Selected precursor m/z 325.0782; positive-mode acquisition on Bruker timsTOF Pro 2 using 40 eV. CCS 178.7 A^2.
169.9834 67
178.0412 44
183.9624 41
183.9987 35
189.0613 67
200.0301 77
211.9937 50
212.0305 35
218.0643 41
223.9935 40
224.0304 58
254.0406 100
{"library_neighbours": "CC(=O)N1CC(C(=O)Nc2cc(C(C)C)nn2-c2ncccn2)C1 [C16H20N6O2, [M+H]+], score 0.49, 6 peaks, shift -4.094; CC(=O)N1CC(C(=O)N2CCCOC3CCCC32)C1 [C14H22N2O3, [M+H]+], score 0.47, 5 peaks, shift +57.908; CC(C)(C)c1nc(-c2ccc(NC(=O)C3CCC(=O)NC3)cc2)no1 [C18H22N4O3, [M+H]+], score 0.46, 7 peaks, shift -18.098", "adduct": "[M+H]+", "formula": "C15H17ClN2O2S", "smiles": "N1(C(=O)C2CN(C(C)=O)C2)CCCSc2ccc(Cl)cc21"}
